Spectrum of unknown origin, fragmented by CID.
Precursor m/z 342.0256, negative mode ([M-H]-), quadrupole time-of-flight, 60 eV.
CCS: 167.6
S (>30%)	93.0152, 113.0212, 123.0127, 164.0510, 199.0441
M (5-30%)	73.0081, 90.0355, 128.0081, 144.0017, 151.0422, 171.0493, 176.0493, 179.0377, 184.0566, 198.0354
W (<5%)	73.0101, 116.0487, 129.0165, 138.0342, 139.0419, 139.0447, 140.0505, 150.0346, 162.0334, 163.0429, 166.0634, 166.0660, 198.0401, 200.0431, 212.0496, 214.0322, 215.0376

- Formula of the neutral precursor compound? C14H11F2NO5S
- Best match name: 3-(2,4-difluoro-6-methoxybenzenesulfonamido)benzoic acid
- Annotation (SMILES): COc1cc(F)cc(F)c1S(=O)(=O)Nc1cccc(C(=O)O)c1
